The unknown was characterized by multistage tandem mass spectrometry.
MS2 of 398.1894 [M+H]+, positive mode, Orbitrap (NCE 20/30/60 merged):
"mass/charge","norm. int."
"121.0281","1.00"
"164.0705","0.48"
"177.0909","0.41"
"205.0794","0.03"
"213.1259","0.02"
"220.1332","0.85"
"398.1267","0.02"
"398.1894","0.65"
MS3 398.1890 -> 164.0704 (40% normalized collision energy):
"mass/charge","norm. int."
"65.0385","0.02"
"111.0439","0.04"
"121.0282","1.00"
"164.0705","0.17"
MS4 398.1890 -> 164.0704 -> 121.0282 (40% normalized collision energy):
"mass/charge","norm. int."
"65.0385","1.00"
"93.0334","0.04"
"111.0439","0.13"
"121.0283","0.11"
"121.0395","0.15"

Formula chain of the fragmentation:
C22H28N3O2S+ -(C13H18N2S)-> C9H10NO2+ -(C2H5N)-> C7H5O2+
- Which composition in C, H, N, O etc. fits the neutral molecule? C22H27N3O2S
- Resolved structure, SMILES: CCCCOc1ccc(C(=O)NCCn2nc(C)c(-c3ccsc3)c2C)cc1
